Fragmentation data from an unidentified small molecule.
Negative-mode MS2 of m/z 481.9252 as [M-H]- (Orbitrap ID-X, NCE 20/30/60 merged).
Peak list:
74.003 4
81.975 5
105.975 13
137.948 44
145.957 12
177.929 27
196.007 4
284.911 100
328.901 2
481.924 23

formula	C18H11Cl2N3O3S3
smiles	CS(=O)(=O)c1ccc(NC(=O)c2cc(C#N)c(Sc3c(Cl)cncc3Cl)s2)cc1
